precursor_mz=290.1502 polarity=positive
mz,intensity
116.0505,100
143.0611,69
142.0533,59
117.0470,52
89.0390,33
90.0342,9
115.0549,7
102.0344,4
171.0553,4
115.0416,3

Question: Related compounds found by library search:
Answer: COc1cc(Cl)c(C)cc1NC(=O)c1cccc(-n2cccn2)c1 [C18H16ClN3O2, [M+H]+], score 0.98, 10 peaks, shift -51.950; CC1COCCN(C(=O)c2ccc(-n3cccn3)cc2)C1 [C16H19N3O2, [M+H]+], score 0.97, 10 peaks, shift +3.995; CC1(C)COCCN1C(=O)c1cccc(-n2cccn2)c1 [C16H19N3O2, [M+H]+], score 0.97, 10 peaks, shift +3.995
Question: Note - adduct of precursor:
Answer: [M+H]+
Question: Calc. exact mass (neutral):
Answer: 289.1426
Question: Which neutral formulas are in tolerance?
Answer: C15H19N3O3 (+1.0 ppm), C10H22F3N3OS (-2.2 ppm), C11H23F3NO2P (+3.7 ppm), C14H24ClNO3 (-5.4 ppm); 19 CHNOPSFCl formulas within 10 ppm
Question: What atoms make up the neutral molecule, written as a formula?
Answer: C15H19N3O3
Question: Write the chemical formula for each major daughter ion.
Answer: 171.0553 C10H7N2O+; 143.0611 C9H7N2+; 142.0533 C9H6N2+; 116.0505 C8H6N+; 102.0344 C7H4N+; 89.0390 C7H5+
Question: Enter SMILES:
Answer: COCC(O)CN(C)C(=O)c1cccc(-n2cccn2)c1
Question: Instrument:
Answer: Bruker timsTOF Pro 2
Question: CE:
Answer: 60 eV
Question: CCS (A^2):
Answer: 162.5
